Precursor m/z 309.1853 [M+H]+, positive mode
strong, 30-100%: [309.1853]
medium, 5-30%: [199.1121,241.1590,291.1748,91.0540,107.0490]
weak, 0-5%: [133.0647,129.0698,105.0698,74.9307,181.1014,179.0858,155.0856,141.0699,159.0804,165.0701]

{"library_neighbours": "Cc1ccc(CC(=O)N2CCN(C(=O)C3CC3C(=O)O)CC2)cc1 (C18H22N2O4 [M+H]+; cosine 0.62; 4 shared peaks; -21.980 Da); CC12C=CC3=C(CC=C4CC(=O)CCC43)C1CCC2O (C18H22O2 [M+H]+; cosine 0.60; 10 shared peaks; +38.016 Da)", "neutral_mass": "308.1776", "formula": "C21H24O2", "precursor_ion": "C21H25O2+", "class": "Estrane steroids", "groups": "ketone, alcohol, alkyne, steroid-type tetracycle", "smiles": "C#CC1(O)CCC2C3CCC4=CC(=O)CCC4=C3C=CC21CC", "name": "Gestrinone", "instrument": "Orbitrap ID-X, MSn scans merged into one pseudo-MS2", "collision_energy": "stepped or merged NCE 15/20/40/60"}
